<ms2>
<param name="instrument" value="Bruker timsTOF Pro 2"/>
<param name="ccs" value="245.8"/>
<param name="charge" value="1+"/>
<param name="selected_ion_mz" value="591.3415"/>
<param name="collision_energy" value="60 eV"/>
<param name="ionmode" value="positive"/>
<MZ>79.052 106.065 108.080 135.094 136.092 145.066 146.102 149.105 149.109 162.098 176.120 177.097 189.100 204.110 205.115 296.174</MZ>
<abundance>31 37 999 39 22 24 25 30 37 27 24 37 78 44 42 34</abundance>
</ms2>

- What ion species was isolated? [2M+H]+
- What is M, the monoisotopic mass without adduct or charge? 295.1685
- Formula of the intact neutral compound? C18H21N3O
- 2D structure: Cc1cncc(CN2CCNC(=O)C2c2ccccc2C)c1
